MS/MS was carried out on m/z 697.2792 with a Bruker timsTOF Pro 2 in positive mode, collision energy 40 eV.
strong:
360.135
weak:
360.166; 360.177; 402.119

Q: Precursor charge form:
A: [2M+Na]+
Q: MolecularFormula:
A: C16H23N3O3S
